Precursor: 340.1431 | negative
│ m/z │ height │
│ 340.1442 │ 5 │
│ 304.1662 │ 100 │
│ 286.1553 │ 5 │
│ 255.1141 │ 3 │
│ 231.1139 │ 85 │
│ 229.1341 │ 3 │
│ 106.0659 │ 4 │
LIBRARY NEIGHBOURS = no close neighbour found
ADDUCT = [M+Cl]-
FORMULA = C16H23N3O3
FRAGMENTS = 304.1662 C16H22N3O3-; 286.1553 C16H20N3O2-; 231.1139 C13H15N2O2-; 106.0659 C7H8N-
SMILES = CNC(=O)CC1(O)CCCN(C(=O)c2[nH]ccc2C2CC2)C1
INSTRUMENT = Bruker timsTOF Pro 2
COLLISION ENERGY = 20/40/60 eV combined
CCS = 254.4
